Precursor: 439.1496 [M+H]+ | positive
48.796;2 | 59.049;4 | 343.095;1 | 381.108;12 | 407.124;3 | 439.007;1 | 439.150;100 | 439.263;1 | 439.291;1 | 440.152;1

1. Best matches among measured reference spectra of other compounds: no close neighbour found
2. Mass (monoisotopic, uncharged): 438.1427
3. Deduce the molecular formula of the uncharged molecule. C23H22N2O7
4. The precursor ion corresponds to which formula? C23H23N2O7+
5. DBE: 14
6. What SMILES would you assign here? c1cccc2c(=O)c3c(=O)n(CCOC)c(-c4cc(OC)c(OC)c(OC)c4)nc3oc12
7. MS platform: Orbitrap ID-X
8. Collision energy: 20% (normalized)
